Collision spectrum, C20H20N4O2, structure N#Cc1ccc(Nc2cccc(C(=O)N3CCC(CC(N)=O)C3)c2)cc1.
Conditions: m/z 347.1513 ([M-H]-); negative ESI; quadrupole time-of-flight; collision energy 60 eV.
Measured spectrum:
DOMINANT, >30%: m/z 191.062 [C13H7N2-], 117.046 [C7H5N2-], 192.070 [C13H8N2-], 193.078 [C13H9N2-]
INTERMEDIATE, 5-30%: m/z 248.083 [C15H10N3O-], 302.131 [C19H16N3O-], 190.053 [C13H6N2-]
MINOR, <5%: m/z 234.067 [C14H8N3O-], 260.084 [C16H10N3O-], 246.067 [C15H8N3O-], 286.099 [C18H12N3O-], 190.047
CCS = 198.2
